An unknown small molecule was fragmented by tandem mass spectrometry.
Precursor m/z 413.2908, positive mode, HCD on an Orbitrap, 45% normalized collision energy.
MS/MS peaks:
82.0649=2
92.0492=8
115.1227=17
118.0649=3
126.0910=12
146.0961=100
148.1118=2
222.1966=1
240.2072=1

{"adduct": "[M+H]+", "formula": "C24H36N4O2", "smiles": "CCN1CCN(C(=O)CC2CCN(C(=O)C3(c4cccnc4)CCCC3)CC2)CC1"}
